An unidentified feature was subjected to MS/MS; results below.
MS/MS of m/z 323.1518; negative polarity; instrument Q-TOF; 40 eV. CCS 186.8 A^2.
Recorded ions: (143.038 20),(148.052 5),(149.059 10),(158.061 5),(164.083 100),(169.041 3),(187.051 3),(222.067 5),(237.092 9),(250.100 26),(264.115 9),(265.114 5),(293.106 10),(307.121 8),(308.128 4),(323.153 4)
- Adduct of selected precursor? [M-H]-
- So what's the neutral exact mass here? 324.1586
- Give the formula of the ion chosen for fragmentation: C18H19N4O2-
- MS2 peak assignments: 307.121 C17H15N4O2-; 293.106 C16H13N4O2-; 264.115 C16H14N3O-; 164.083 C8H10N3O-; 148.052 C7H6N3O-
- Assign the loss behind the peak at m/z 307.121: CH4
- Formula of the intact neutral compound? C18H20N4O2
- Rings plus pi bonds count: 11
- Which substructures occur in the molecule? amide, methoxy, benzene ring, pyridine, pyrazole
- Identity: 7-methoxy-N-[4-methyl-3-(propan-2-yl)-1H-pyrazol-5-yl]quinoline-3-carboxamide
- Inferred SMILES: COc1ccc2cc(C(=O)Nc3[nH]nc(C(C)C)c3C)cnc2c1
